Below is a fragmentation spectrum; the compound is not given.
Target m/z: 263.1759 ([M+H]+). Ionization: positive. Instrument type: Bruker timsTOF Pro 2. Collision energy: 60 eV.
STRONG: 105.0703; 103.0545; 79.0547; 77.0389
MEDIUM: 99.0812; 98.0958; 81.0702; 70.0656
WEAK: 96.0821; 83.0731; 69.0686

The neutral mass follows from [M+H]+ as 263.1759 - 1.0073 = 262.1686 Da.
Exam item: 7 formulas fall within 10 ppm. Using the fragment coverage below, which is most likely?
C8H22N8S -0.7 ppm, 28%
C15H22N2O2 +1.9 ppm, 100%
C8H19FN8O +7.8 ppm, 32%
Final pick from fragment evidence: C15H22N2O2, at +1.9 ppm, RDBE 6.
Key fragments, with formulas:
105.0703 C8H9+, loss of C7H14N2O2
103.0545 C8H7+, loss of C7H16N2O2
99.0812 C6H11O+, loss of C9H12N2O
79.0547 C6H7+, loss of C9H16N2O2
77.0389 C6H5+, loss of C9H18N2O2; phenyl
Portions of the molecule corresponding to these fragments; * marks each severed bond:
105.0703 *Cc1ccc(C)cc1
103.0545 *Cc1ccc(C)cc1
99.0812 *C(C)C1CCCO1
79.0547 *c1ccc(*)cc1
Record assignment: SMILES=Cc1ccc(CNC(=O)NC(C)C2CCCO2)cc1; formula=C15H22N2O2
